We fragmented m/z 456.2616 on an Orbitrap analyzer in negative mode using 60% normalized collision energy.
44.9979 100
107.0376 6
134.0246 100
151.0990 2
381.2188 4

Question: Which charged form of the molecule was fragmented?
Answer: [M+HCOO]-
Question: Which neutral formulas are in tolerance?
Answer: C23H33N5O2 (-0.1 ppm), C23H41NOS2 (+1.1 ppm), C20H37ClF3N3 (+1.4 ppm), C20H42FNO2S2 (-1.7 ppm), C18H34ClN9 (+2.0 ppm); 18 CHNOPSFCl formulas within 5 ppm
Question: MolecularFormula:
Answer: C23H33N5O2
Question: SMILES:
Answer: CCCNc1cc(N2CCC(CCC(=O)Nc3ccc(OCC)cc3)CC2)ncn1
Question: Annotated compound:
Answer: N-(4-ethoxyphenyl)-3-{1-[6-(propylamino)pyrimidin-4-yl]piperidin-4-yl}propanamide
